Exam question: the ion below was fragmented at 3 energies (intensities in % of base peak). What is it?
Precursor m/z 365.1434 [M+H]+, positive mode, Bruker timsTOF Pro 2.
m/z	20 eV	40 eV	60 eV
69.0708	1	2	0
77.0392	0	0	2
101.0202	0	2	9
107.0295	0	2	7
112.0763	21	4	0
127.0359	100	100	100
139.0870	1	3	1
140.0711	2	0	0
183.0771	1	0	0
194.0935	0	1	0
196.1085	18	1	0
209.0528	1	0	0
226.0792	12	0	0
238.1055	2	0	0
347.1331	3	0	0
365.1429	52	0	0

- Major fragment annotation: 226.0792 C10H10F2N3O+, 196.1085 C9H14N3O2+, 127.0359 C7H5F2+, 112.0763 C6H10NO+
- Formula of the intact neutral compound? C17H18F2N4O3
- Propose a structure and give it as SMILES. C1CNC(=O)C1(CC)c1nc(CC(=O)NCc2ccc(F)c(F)c2)no1
- Name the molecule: N-[(3,4-difluorophenyl)methyl]-2-[5-(3-ethyl-2-oxopyrrolidin-3-yl)-1,2,4-oxadiazol-3-yl]acetamide
